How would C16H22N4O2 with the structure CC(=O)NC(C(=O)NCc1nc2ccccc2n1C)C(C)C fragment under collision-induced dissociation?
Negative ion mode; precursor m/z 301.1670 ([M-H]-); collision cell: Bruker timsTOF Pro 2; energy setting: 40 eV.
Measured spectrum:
Minor	144.056 146.073
Intermediate	102.034 259.156
Dominant	131.062
